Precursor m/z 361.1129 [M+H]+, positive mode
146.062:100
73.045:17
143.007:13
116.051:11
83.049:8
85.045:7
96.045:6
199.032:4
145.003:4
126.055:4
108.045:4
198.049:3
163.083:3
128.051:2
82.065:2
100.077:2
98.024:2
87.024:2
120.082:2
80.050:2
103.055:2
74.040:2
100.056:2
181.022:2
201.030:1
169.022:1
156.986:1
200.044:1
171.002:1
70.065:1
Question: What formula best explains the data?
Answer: C16H19ClF2N2O3
Question: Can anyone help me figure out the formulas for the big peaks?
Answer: 146.062 C6H9FNO2+; 116.051 C5H7FNO+; 73.045 C4H6F+
Question: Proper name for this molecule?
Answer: rac-N-[(2R,3S)-2-(4-chloro-3-fluorophenyl)oxolan-3-yl]-3-fluoro-3-(hydroxymethyl)pyrrolidine-1-carboxamide
Question: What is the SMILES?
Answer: O=C(NC1CCOC1c1ccc(Cl)c(F)c1)N1CCC(F)(CO)C1
Question: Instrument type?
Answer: Bruker timsTOF Pro 2
Question: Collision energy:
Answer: 40 eV
Question: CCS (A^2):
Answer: 185.9
